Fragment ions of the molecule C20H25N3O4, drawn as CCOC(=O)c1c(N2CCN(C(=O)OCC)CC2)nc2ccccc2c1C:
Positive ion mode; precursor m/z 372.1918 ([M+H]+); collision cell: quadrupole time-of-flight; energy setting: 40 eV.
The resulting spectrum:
STRONG (30-100%) | 199.087 211.087 225.102 237.103 252.114 254.130 280.109 326.150
MEDIUM (5-30%) | 88.040 183.092 236.118 298.119
Collision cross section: 186.9
